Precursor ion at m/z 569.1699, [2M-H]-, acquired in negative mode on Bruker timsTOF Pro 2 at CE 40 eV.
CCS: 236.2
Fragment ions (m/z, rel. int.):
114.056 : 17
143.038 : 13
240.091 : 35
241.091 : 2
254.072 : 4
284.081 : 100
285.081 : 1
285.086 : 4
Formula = C12H16ClN3O3
Fragments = 284.081 C12H15ClN3O3-; 240.091 C11H15ClN3O-; 143.038 C6H8ClN2-; 114.056 C5H8NO2-
Smiles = Cc1nn(CC(=O)N2CCC(C(=O)O)C2)c(C)c1Cl
Name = 1-[2-(4-chloro-3,5-dimethyl-1H-pyrazol-1-yl)acetyl]pyrrolidine-3-carboxylic acid
